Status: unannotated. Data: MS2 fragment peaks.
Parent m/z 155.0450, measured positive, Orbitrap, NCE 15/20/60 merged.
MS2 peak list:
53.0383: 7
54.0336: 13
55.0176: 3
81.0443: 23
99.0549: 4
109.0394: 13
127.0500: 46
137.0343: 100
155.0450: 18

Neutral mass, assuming [M+H]+: 155.0450 - 1.0073 = 154.0377 Da.
Candidates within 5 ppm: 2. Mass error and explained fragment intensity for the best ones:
C4H8F2N2S +0.6 ppm, 9%
C6H6N2O3 -0.8 ppm, 100%
Second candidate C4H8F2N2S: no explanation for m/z 137.0343. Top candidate C6H6N2O3: C6H5N2O2+.
Since C6H6N2O3 explains more fragment intensity than any rival, it was chosen (-0.8 ppm, RDBE 5).
Fragment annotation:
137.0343 C6H5N2O2+, loss of water (H2O)
127.0500 C5H7N2O2+, loss of carbon monoxide (CO)
109.0394 C5H5N2O+, loss of formic acid (or H2O + CO) (CH2O2)
81.0443 C4H5N2+, loss of C2H2O3
Cleavage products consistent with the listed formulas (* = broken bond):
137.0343 *C(=O)Cc1ccn[nH]c1=O
109.0394 *Cc1ccn[nH]c1=O
Best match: C(C(=O)O)c1ccn[nH]c1=O [C6H6N2O3]
